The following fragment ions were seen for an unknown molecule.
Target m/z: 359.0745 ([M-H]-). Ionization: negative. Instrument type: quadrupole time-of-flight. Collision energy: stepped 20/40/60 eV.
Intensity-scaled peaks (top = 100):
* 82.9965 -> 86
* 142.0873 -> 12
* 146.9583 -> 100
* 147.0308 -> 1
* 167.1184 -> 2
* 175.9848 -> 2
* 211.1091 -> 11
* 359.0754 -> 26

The [M-H]- assignment implies a neutral mass of 359.0745 + 1.0073 = 360.0818 Da.
Only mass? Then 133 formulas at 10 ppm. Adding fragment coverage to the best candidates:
C14H20N2O5S2 +1.1 ppm, 100%
C11H21FN2O6S2 -2.0 ppm, 100%
C9H15F3N6O4S -2.7 ppm, 100%
Tied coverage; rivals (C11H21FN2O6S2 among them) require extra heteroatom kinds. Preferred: C14H20N2O5S2, +1.1 ppm, RDBE 6.
Peak-by-peak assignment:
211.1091 C10H15N2O3-, loss of C4H4O2S2
146.9583 C4H3O2S2-, loss of C10H16N2O3
142.0873 C7H12NO2-, loss of C7H7NO3S2
82.9965 C4H3S-, loss of C10H16N2O5S
Cleaved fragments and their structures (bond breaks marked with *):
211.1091 *N(C)CC(=O)NC1(C(=O)O)CCCCC1
146.9583 *S(=O)(=O)c1cccs1
142.0873 *NC1(C(=O)O)CCCCC1
82.9965 *c1cccs1
This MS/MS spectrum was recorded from C1CCC(NC(=O)CN(C)S(=O)(=O)c2cccs2)(C(=O)O)CC1, which has the formula C14H20N2O5S2.
